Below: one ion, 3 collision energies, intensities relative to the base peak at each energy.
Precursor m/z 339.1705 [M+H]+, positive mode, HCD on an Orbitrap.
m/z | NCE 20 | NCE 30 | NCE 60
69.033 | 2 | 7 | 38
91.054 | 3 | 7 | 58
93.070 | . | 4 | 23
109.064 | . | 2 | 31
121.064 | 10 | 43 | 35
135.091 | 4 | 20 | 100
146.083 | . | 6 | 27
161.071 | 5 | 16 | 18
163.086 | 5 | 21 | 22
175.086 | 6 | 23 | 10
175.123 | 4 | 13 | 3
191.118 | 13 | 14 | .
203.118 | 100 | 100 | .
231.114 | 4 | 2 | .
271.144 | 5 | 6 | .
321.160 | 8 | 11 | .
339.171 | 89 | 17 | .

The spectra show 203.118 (C12H15N2O+) as the strongest signal at low energy, with 135.091 (C8H11N2+) taking its place at high energy.
{"formula": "C20H22N2O3", "smiles": "c1(NC(=O)C2CC2)cccc(NC(=O)COc2cccc(C)c2)c1C", "name": "N-(2-methyl-3-{[(3-methylphenoxy)acetyl]amino}phenyl)cyclopropanecarboxamide"}
